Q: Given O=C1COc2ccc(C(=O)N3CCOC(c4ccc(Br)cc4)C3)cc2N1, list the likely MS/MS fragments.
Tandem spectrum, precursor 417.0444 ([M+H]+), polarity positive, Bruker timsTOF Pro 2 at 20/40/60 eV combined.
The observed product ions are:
Large: 176.035
Medium: 106.030 148.040 251.095 417.046
Small: 92.050 330.013
